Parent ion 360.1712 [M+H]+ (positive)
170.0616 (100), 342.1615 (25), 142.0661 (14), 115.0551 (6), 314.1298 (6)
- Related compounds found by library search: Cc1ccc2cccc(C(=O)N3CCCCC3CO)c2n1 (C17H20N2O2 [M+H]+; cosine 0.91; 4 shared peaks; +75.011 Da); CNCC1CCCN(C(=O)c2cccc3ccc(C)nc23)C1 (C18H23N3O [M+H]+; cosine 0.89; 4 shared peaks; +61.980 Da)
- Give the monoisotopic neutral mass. 359.1634
- What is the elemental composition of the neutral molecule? C22H21N3O2
- Formula, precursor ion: C22H22N3O2+
- Which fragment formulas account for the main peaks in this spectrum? 342.1615 C22H20N3O+; 314.1298 C20H16N3O+; 170.0616 C11H8NO+; 142.0661 C10H8N+; 115.0551 C9H7+
- Assigned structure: Cc1ccc2cccc(C(=O)Nc3ccc4c(c3)CCC(=O)N4CC)c2n1
- Instrument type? Bruker timsTOF Pro 2
- Which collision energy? 40 eV
- CCS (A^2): 196.1
